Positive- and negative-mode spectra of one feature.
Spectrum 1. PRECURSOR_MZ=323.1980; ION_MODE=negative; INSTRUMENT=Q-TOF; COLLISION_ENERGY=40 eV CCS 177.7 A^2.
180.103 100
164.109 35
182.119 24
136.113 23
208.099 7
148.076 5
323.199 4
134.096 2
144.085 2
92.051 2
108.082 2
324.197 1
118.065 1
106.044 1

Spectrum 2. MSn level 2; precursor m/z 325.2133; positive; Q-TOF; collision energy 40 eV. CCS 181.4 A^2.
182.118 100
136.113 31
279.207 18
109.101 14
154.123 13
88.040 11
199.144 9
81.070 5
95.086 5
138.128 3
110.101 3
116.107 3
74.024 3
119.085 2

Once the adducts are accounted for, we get 324.2053 from 323.1980 as [M-H]-; 324.2060 from 325.2133 as [M+H]+.
{"formula": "C17H28N2O4", "fragments": "from the [M+H]+ precursor, 279.207 C16H27N2O2+, 182.118 C10H16NO2+, 154.123 C9H16NO+, 136.113 C9H14N+, 109.101 C8H13+", "smiles": "CC1CN(C(=O)CN2C(C(=O)O)CC3CCCCC32)CC(C)O1", "name": "1-[2-(2,6-dimethylmorpholin-4-yl)-2-oxoethyl]-octahydro-1H-indole-2-carboxylic acid"}
